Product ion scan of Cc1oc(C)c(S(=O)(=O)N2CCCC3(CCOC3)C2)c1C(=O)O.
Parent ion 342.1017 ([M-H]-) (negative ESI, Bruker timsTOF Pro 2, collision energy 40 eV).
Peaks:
peak 79.0196 31.9 = C5H3O-
peak 83.0139 2.8
peak 94.0430 18.6 = C6H6O-
peak 95.0506 8.6 = C6H7O-
peak 98.9912 2.7
peak 110.0374 2.3 = C6H6O2-
peak 114.9853 7.9 = C4H3O2S-
peak 158.0041 12.5 = C6H6O3S-
peak 159.0113 8.8 = C6H7O3S-
peak 204.0707 29.4 = C8H14NO3S-
peak 268.1016 2.0 = C13H18NO3S-
peak 298.1128 100.0 = C14H20NO4S-
CCS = 177.3
